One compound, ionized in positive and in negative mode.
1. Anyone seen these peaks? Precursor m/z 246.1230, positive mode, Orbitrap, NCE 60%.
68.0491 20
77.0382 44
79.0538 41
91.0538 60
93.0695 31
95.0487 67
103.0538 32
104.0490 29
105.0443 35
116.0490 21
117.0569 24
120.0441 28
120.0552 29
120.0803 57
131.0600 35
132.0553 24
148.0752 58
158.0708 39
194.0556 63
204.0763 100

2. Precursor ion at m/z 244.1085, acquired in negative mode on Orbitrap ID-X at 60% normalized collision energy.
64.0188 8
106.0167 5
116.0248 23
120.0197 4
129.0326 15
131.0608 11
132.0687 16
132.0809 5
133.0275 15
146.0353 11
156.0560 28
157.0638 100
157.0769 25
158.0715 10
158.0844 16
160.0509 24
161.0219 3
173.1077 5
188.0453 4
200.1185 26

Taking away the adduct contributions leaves 245.1157 from 246.1230 as [M+H]+, 245.1158 from 244.1085 as [M-H]-.
Molecular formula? C13H15N3O2
Top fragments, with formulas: from the [M-H]- precursor, 200.1185 C12H14N3-, 160.0509 C8H6N3O-, 157.0769 C10H9N2-, 157.0638 C9H7N3-, 156.0560 C9H6N3-
Elucidated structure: CC(C)n1ncc2c(C(=O)O)cc(C3CC3)nc21
